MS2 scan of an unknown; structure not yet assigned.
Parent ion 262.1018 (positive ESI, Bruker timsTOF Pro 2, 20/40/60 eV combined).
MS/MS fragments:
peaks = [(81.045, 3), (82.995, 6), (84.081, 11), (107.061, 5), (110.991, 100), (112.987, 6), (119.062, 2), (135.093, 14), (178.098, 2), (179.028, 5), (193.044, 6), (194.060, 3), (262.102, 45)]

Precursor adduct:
[M+H]+
How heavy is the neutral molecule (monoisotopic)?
261.0936
Assign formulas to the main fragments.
135.093 C8H11N2+, 110.991 C5H3OS+, 107.061 C6H7N2+, 84.081 C5H10N+, 82.995 C4H3S+
Mass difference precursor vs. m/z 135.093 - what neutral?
C5H5NOS
State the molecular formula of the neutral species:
C13H15N3OS
What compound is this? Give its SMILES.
O=C(c1cccs1)N1CCCCC1c1ncc[nH]1
